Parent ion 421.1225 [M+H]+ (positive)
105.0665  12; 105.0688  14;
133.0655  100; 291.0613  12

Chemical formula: C20H21FN2O5S
Major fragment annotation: 291.0613 C14H12FN2O2S+; 105.0688 C8H9+
Propose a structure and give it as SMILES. O=C(NC1CCOc2ccccc21)c1ccc(F)c(S(=O)(=O)N2CCOCC2)c1
Instrument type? Bruker timsTOF Pro 2
Collision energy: 40 eV
CCS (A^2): 201.9
